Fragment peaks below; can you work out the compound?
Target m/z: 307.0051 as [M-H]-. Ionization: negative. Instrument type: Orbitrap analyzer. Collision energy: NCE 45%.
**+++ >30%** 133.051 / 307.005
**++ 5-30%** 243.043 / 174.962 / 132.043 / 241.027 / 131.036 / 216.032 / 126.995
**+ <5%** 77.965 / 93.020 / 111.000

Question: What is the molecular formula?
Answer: C12H9ClN4O2S
Question: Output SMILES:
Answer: O=S(=O)(Nc1cccn2ncnc12)c1ccc(Cl)cc1
Question: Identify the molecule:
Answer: 4-CHLORO-N-{[1,2,4]TRIAZOLO[1,5-A]PYRIDIN-8-YL}BENZENE-1-SULFONAMIDE
